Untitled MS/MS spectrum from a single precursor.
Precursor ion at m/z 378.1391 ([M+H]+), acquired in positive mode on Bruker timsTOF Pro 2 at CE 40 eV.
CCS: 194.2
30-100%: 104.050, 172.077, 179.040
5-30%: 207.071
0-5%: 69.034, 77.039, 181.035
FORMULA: C20H19N5OS
SMILES: CCn1c(SCc2nc(-c3ccccc3)oc2C)nnc1-c1ccncc1
